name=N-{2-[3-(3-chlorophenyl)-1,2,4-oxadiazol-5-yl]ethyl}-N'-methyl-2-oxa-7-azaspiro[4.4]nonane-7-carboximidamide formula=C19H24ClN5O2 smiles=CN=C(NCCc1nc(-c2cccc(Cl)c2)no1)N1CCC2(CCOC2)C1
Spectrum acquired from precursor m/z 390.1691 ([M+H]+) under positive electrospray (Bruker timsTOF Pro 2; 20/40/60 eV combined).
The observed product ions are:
390.170 999
128.107 272
167.118 270
126.092 199
359.127 157
192.033 128
165.022 113
179.001 82
69.045 65
111.000 52
184.145 49
97.065 45
81.070 30
207.032 28
210.124 26
317.117 25
71.061 21
Collision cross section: 193.4
